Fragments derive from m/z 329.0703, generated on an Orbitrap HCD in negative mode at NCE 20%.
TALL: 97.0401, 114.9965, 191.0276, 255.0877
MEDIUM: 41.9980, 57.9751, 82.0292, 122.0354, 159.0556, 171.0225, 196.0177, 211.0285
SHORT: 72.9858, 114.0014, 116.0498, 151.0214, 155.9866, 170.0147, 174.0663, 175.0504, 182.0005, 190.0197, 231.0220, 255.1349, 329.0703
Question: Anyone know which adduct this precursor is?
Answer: [M-H]-
Question: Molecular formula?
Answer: C15H14N4O3S
Question: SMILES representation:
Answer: c1(Cc2ccccc2)nnc(SCC(=O)Nc2cc(C)on2)o1
